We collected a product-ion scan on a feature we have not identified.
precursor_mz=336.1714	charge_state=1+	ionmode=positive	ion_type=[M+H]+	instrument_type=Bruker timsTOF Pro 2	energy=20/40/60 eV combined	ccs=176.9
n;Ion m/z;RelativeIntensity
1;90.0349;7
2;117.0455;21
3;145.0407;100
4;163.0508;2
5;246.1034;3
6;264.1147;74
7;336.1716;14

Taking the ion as [M+H]+, the neutral mass is 336.1714 - 1.0073 = 335.1641 Da.
Of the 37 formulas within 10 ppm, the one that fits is C20H21N3O2 (+2.2 ppm, RDBE 12).
How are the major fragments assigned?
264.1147 C16H14N3O+, loss of C4H8O
246.1034 C16H12N3+, loss of C4H10O2
145.0407 C8H5N2O+, loss of C12H17NO
117.0455 C7H5N2+, loss of C13H17NO2
90.0349 C6H4N+, loss of C14H18N2O2
Which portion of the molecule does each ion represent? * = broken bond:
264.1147 *C(CN(*)C(=O)c1cn2ccccc2n1)c1ccccc1
145.0407 *C(=O)c1cn2ccccc2n1
117.0455 *c1cn2ccccc2n1
Candidate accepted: CC1(C)COC(c2ccccc2)CN1C(=O)c1cn2ccccc2n1, C20H21N3O2.
Stereochemistry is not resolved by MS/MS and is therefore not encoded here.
